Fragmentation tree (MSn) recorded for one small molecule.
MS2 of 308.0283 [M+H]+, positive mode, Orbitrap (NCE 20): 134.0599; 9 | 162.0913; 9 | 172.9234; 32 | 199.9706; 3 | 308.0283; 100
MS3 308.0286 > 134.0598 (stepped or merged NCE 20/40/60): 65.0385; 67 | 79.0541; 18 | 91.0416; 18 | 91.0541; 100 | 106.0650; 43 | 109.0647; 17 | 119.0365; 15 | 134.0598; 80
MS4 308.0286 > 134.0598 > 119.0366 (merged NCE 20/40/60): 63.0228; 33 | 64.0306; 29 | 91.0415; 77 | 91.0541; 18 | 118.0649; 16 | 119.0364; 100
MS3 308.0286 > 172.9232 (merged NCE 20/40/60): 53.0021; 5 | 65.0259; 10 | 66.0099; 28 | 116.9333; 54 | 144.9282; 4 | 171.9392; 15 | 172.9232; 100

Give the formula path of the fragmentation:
C14H15BrNO2+ -(C6H7BrO)-> C8H8NO+ -(CH3)-> C7H5NO+
C14H15BrNO2+ -(C9H13N)-> C5H2BrO2+
{"formula": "C14H14BrNO2", "smiles": "CCN(C(=O)c1ccc(Br)o1)c1cccc(C)c1", "name": "5-bromo-N-ethyl-N-(3-methylphenyl)-2-furamide"}
